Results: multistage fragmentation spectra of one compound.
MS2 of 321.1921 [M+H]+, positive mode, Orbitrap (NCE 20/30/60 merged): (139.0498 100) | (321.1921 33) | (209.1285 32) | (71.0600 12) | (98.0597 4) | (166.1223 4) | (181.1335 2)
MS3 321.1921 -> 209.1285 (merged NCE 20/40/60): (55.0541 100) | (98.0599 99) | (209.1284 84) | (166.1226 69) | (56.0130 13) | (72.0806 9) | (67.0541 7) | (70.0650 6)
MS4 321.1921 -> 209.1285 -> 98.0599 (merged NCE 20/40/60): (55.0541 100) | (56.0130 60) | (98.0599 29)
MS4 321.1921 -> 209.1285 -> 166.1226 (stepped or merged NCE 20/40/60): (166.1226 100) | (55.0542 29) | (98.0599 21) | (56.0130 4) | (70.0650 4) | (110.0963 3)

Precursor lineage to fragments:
C16H25N4O3+ -(C5H8N2O)-> C11H17N2O2+ -(C6H9NO)-> C5H8NO+
C16H25N4O3+ -(C5H8N2O)-> C11H17N2O2+ -(CHNO)-> C10H16NO+
1. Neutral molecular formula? C16H24N4O3
2. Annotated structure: C1CN(C(=O)c2cn(C)nc2OC)CCC1C(=O)N1CCCC1
